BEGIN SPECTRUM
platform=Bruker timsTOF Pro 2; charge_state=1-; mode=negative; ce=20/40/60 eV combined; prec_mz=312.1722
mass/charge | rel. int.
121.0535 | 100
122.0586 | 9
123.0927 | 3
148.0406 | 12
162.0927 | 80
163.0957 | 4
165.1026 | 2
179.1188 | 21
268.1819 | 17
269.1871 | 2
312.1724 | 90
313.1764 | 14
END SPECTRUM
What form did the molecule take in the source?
[M-H]-
Possible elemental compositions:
C18H23N3O2 (+1.4 ppm), C13H26F3N3S (-1.5 ppm), C13H29FNO4P (-7.5 ppm), C16H22F3N3 (+9.2 ppm); 25 CHNOPSFCl formulas within 10 ppm
Which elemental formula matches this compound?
C18H23N3O2
Predicted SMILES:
Cc1ccc2c(c1)OC(C)CN2C(=O)c1cc(C(C)(C)C)n[nH]1
